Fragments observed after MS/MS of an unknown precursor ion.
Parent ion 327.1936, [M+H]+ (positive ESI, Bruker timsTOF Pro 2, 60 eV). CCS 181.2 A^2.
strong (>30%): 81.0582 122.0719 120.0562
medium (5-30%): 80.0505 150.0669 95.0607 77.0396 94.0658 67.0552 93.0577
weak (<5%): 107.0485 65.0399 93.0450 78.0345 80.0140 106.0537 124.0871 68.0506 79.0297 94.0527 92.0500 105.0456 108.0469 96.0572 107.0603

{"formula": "C17H22N6O", "smiles": "CC(C)Cn1nnc2c1CC(c1nc(-c3ccn(C)c3)no1)CC2"}
